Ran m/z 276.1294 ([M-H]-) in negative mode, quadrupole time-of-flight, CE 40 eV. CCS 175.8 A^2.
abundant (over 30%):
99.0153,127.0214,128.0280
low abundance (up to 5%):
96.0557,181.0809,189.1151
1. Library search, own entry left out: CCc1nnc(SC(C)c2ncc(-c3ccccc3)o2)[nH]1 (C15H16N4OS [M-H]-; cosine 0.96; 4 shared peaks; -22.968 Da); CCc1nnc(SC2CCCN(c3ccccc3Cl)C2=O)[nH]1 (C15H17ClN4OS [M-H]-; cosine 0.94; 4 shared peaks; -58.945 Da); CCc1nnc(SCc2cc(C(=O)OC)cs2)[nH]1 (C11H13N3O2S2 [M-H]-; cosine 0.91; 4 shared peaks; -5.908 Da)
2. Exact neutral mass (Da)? 277.1361
3. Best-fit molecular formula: C13H19N5S
4. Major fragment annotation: 127.0214 C4H5N3S-
5. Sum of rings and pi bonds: 7
6. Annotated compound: 2-tert-butyl-4-[(5-ethyl-4H-1,2,4-triazol-3-yl)sulfanyl]-6-methylpyrimidine
7. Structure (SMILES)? CCc1nnc(Sc2cc(C)nc(C(C)(C)C)n2)[nH]1
